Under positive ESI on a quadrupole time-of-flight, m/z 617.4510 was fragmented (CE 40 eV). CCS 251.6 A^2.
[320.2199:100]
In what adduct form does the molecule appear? [2M+Na]+
Based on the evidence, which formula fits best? C17H31NO3
Main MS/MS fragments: 320.2199 C17H31NNaO3+
IHD? 3
